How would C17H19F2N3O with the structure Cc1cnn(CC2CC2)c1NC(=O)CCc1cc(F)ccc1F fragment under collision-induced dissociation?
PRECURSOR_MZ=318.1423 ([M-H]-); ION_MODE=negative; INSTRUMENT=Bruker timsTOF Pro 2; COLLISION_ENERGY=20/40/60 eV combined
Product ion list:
>30%: [298.136]
5-30%: [93.015; 96.057; 113.021; 150.104; 214.079; 270.142; 296.121; 318.143]
<5%: [134.042; 139.037; 174.103; 200.064; 201.071; 268.126]
Ion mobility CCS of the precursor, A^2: 174.6
